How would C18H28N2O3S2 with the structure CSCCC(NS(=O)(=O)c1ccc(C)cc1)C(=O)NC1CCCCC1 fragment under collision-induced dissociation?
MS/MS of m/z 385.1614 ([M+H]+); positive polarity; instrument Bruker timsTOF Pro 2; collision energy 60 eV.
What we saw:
m/z|интенсивность|отнесение
65.0390|3.3|C5H5+
83.0857|5.7|C6H11+
91.0544|100.0|C7H7+
99.0555|29.8|
102.0377|6.7|C4H8NS+
139.0221|3.6|C7H7OS+
155.0169|6.5|C7H7O2S+
Collision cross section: 193.0
